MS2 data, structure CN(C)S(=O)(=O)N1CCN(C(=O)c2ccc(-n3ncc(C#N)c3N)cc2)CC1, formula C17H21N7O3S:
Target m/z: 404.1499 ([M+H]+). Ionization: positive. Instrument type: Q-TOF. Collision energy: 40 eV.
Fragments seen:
strong (>30%): 211.0622 [C11H7N4O+]
medium (5-30%): 183.0673 [C10H7N4+] 156.0564 [C9H6N3+]
weak (<5%): 155.0610 118.0533
